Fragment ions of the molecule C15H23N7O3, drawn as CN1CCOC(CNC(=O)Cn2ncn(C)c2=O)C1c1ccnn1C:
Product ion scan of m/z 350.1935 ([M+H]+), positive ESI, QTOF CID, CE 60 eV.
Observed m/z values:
Medium [5-30%] | 80.050 [C5H6N+], 86.061 [C4H8NO+], 94.065 [C6H8N+], 95.061 [C5H7N2+], 96.069 [C5H8N2+], 107.061 [C6H7N2+], 109.076 [C6H9N2+], 121.077 [C7H9N2+], 137.072 [C7H9N2O+]
Tall [>30%] | 112.051 [C4H6N3O+], 112.076 [C6H10NO+], 125.072 [C6H9N2O+]
CCS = 175.0
